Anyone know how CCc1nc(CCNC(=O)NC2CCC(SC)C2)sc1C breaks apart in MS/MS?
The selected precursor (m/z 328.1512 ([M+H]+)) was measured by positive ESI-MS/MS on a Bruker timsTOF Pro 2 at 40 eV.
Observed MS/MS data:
139.045  5, 141.061  16, 142.069  26, 154.069  100, 156.064  4, 171.096  6, 197.075  99, 199.072  5
CCS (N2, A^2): 181.5
